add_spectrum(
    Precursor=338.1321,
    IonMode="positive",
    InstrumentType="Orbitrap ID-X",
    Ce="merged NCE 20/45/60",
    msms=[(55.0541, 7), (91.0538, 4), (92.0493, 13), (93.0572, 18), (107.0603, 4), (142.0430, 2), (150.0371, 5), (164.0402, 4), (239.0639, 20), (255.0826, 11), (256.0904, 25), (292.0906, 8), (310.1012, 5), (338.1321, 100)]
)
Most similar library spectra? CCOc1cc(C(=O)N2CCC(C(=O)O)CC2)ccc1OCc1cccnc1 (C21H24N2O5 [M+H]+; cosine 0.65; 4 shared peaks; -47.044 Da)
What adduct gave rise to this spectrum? [M+H]+
Candidate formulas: C19H19N3OS (-0.2 ppm), C9H17F2N9OS (+1.0 ppm), C14H19F4N3S (+3.7 ppm), C14H14F3N7 (-4.3 ppm), C13H21ClF5NO (+4.9 ppm); 28 CHNOPSFCl formulas within 5 ppm
Molecular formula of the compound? C19H19N3OS
Annotated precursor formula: C19H20N3OS+
Connectivity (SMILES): n1cccc(CN(C(=O)C2CCC2)c2nc3c(C)cccc3s2)c1
